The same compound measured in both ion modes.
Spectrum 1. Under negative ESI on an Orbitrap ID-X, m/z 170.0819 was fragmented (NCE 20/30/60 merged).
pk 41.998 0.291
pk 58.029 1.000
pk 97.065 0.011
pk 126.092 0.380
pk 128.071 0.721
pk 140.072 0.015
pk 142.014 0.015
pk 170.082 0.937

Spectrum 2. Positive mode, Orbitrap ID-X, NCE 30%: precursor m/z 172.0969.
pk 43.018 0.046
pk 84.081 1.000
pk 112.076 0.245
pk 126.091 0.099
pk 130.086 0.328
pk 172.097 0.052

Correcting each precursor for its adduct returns 171.0892 from 170.0819 as [M-H]-, 171.0896 from 172.0969 as [M+H]+.
- Neutral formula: C8H13NO3
- Top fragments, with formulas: from the [M+H]+ precursor, 130.086 C6H12NO2+, 126.091 C7H12NO+, 112.076 C6H10NO+, 84.081 C5H10N+, 43.018 C2H3O+
- Please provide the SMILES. CC(=O)N1CCC(C)(C(=O)O)C1
